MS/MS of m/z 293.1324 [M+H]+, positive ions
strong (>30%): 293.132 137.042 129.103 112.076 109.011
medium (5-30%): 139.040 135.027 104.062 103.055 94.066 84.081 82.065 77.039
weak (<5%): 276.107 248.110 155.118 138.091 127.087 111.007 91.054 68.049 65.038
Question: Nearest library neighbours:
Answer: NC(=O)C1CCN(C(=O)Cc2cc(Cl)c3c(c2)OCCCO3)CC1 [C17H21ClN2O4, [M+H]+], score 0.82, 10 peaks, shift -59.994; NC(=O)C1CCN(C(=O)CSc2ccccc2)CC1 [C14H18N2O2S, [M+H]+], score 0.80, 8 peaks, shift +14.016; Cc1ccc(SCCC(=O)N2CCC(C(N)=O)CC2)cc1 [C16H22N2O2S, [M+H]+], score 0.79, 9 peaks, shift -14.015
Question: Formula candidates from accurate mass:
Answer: C15H17F5 (+0.3 ppm), C13H14F2N6 (+1.1 ppm), C15H20N2O2S (+2.0 ppm), C13H22FO4P (+3.9 ppm), C16H21O3P (+7.8 ppm); 29 CHNOPSFCl formulas within 10 ppm
Question: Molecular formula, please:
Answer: C15H20N2O2S
Question: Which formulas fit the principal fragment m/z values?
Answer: 137.042 C8H9S+; 129.103 C6H13N2O+; 112.076 C6H10NO+
Question: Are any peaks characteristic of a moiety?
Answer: 84.081 = tetrahydropyridinium (piperidine type); 77.039 = phenyl
Question: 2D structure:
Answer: C1CC(C(N)=O)CCN1C(=O)C(C)Sc1ccccc1
Question: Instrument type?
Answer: Bruker timsTOF Pro 2
Question: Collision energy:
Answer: 20/40/60 eV combined
Question: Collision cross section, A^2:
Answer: 163.7
